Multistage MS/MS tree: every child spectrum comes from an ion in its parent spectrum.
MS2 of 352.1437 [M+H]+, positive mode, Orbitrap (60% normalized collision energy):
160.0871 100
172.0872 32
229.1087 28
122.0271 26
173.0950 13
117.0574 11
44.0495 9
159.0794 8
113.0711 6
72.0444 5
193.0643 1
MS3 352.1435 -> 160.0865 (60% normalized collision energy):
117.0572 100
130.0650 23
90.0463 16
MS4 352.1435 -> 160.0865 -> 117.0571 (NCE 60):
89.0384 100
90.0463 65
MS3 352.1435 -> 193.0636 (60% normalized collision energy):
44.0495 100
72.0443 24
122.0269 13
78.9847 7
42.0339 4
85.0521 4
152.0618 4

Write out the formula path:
C15H22N5O3S+ -(C6H12N2O3S)-> C9H10N3+ -(CH3N2)-> C8H7N+
C15H22N5O3S+ -(C9H9N3)-> C6H13N2O3S+
{"formula": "C15H21N5O3S", "smiles": "Cc1cc(-c2ccncc2)nn1CCNC(=O)CN(C)S(C)(=O)=O"}
